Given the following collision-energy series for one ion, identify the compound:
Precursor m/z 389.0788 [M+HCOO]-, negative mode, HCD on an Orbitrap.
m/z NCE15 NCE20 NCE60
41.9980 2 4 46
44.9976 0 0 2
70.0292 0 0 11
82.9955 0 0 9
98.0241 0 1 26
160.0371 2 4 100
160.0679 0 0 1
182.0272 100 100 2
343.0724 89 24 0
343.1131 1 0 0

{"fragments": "343.0724 C15H14F3N2O2S-; 98.0241 C4H4NO2-; 70.0292 C3H4NO-; 41.9980 CNO-", "formula": "C15H15F3N2O2S", "smiles": "CC(O)(CNC(=O)Nc1cccc(C(F)(F)F)c1)c1cccs1"}
